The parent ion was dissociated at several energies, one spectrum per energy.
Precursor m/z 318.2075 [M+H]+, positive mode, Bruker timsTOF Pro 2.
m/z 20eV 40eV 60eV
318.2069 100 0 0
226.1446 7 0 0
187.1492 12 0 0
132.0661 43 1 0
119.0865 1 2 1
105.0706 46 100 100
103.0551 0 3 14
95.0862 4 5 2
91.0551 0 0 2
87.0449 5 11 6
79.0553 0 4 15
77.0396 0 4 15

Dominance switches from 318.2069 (C19H28NO3+) to 105.0706 (C8H9+) across the collision energy range.
1. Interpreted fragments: 187.1492 C14H19+, 132.0661 C5H10NO3+, 105.0706 C8H9+, 103.0551 C8H7+, 87.0449 C4H7O2+, 79.0553 C6H7+, 77.0396 C6H5+
2. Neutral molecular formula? C19H27NO3
3. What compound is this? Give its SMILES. Cc1cccc(C2(CNC(=O)C3COCCO3)CCCCC2)c1
